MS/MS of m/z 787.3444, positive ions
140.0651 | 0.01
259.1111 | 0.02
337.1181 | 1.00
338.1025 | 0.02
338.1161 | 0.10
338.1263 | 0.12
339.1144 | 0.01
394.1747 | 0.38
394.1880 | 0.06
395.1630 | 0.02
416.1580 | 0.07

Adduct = [2M+H]+
Neutral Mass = 393.1689
Formula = C22H23N3O4
Fragments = 394.1747 C22H24N3O4+, 337.1181 C19H17N2O4+
Smiles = COc1cccc(N2CC(C(=O)Nc3ccc(C(=O)NC4CC4)cc3)CC2=O)c1
Name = N-[4-(cyclopropylcarbamoyl)phenyl]-1-(3-methoxyphenyl)-5-oxopyrrolidine-3-carboxamide
Instrument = Bruker timsTOF Pro 2
Collision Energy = 40 eV
Ccs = 268.1
